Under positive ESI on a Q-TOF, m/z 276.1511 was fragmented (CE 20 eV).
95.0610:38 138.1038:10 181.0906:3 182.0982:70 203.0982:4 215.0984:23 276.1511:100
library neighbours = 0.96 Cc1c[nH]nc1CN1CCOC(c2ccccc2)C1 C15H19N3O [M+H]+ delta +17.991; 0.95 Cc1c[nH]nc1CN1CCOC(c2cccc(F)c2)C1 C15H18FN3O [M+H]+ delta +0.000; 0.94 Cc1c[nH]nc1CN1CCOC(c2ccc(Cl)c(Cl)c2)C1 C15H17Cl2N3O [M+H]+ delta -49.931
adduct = [M+H]+
formula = C15H18FN3O
fragments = 215.0984 C13H12FN2+; 182.0982 C10H13FNO+; 181.0906 C10H12FNO+
smiles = Cc1c[nH]nc1CN1CCOC(c2ccccc2F)C1
